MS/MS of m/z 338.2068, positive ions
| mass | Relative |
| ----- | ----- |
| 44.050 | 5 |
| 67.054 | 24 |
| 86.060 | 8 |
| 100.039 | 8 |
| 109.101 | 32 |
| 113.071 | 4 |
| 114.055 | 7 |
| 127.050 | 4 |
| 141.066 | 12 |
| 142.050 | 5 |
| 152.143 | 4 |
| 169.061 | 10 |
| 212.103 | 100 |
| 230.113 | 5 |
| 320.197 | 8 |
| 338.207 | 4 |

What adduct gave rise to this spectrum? [M+H]+. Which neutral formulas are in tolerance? C11H28N7O3P (+1.2 ppm), C17H27N3O4 (-1.9 ppm), C10H24FN9O3 (+2.7 ppm), C16H30F2NO2P (+3.9 ppm); 10 CHNOPSFCl formulas within 5 ppm. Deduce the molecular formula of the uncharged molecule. C17H27N3O4. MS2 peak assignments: 320.197 C17H26N3O3+, 212.103 C9H14N3O3+, 169.061 C7H9N2O3+, 141.066 C6H9N2O2+, 109.101 C8H13+, 100.039 C4H6NO2+, 86.060 C4H8NO+, 67.054 C5H7+. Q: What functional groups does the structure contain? amide; morpholine. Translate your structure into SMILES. CCc1noc(COCC(=O)N2CCOC3(CCCCCC3)C2)n1. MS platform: Orbitrap ID-X. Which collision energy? 30% (normalized).
